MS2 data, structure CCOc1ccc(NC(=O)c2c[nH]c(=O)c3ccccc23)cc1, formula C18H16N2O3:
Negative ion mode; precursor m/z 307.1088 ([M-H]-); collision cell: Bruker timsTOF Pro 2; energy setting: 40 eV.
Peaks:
```
107.038,34 C6H5NO-
143.038,54 C9H5NO-
144.045,100 C9H6NO-
171.033,17 C10H5NO2-
```
